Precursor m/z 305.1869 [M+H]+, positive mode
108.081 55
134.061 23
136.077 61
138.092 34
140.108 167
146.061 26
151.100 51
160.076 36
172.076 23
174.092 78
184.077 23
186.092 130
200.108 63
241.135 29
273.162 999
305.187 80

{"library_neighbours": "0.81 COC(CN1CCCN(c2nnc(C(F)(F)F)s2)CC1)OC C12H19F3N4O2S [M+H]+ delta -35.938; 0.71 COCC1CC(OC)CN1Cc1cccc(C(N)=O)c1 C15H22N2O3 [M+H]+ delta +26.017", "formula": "C17H24N2O3", "fragments": "273.162 C16H21N2O2+; 200.108 C13H14NO+; 186.092 C12H12NO+; 174.092 C11H12NO+; 160.076 C10H10NO+; 140.108 C8H14NO+; 136.077 C8H10NO+; 108.081 C7H10N+", "smiles": "COC(CN1CCC(c2nc3cccc(C)c3o2)CC1)OC", "instrument": "Bruker timsTOF Pro 2", "collision_energy": "stepped 20/40/60 eV", "ccs": "172.1"}
